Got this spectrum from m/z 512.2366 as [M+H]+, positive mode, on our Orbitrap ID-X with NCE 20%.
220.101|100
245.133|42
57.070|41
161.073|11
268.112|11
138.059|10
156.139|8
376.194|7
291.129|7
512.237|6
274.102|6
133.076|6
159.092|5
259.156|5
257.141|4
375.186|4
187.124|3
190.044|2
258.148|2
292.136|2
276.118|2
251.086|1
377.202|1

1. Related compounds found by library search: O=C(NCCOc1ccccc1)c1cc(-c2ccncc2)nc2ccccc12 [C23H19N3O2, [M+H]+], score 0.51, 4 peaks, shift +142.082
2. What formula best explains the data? C23H37N5O4S2
3. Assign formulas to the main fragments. 375.186 C19H27N4O2S+, 291.129 C14H19N4OS+, 274.102 C14H16N3OS+, 138.059 C4H12NO2S+, 57.070 C4H9+
4. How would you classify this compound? Benzenoids / Benzene and substituted derivatives
5. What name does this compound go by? Litronesib
6. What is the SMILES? CCNCCS(=O)(=O)NCC1(c2ccccc2)SC(NC(=O)C(C)(C)C)=NN1C(=O)C(C)(C)C
